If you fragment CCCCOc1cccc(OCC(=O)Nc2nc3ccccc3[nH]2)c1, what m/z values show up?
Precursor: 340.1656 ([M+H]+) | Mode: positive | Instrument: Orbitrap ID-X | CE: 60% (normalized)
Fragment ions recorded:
146.0711: 100.0; 133.0633: 42.7; 134.0711: 33.3; 160.0505: 12.2; 119.0601: 9.1; 123.0438: 8.5; 111.0438: 4.9; 118.0523: 4.1; 95.0488: 2.8; 57.0696: 2.5
